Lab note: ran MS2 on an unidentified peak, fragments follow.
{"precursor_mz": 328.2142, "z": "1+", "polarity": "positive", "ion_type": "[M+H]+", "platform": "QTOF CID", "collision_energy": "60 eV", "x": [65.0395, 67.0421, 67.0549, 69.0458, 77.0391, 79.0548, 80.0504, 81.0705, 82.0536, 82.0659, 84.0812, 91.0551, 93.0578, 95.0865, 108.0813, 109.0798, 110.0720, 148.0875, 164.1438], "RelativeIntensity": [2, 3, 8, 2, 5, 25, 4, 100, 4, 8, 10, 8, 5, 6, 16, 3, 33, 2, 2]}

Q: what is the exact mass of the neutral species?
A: 327.2059
Q: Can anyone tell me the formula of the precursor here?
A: C18H26N5O+
Q: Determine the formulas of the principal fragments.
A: 110.0720 C5H8N3+; 81.0705 C6H9+; 79.0548 C6H7+
Q: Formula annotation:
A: C18H25N5O
Q: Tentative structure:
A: C1CC(N(C)c2cccnn2)CCN1C(=O)C1(C#N)CCCCC1
